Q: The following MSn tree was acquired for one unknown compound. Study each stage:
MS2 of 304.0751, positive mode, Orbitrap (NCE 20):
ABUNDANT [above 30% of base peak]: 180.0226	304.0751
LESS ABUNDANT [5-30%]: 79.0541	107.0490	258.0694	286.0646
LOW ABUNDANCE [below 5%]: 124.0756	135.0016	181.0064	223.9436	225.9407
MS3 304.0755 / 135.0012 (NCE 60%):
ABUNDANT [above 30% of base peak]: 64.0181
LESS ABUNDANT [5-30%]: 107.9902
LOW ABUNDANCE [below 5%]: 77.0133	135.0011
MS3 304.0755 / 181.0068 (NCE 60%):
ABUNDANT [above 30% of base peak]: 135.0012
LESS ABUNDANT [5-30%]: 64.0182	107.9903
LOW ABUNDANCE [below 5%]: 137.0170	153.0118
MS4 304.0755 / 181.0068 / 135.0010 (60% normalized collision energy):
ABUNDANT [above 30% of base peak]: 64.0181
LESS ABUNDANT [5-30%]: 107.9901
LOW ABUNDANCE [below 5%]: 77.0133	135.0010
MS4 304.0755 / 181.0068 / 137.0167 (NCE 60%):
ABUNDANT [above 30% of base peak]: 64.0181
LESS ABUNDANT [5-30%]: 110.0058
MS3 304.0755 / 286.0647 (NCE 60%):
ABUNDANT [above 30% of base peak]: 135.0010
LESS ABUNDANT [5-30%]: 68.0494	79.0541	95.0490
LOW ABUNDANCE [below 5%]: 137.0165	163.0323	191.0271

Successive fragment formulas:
C14H14N3O3S+, minus C8H11NO3 gives C6H3N2S+
C14H14N3O3S+, minus H2O gives C14H12N3O2S+
ADDUCT: [M+H]+
FORMULA: C14H13N3O3S
SMILES: O=C(O)C1CC2CCC1N2C(=O)c1ncnc2ccsc12
